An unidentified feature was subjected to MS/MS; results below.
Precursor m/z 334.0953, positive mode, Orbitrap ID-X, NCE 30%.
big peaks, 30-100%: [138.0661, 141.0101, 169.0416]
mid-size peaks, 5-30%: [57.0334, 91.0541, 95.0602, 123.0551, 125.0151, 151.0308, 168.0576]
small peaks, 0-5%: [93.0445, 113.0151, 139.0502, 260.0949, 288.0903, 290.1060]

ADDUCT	[M+H]+
FORMULA	C16H16ClN3O3
SMILES	CCC(NC(=O)c1ccnc(C)n1)(C(=O)O)c1ccc(Cl)cc1
